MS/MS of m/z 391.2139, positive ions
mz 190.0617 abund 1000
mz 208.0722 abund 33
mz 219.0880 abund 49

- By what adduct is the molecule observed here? [M+H]+
- Chemical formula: C23H26N4O2
- Translate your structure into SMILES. Cn1cc(C(=O)N2CC3(CCCCC3)C2c2ccccc2)c(=O)c2cnn(C)c21
- MS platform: Bruker timsTOF Pro 2
- Collision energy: 40 eV
- CCS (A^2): 193.9
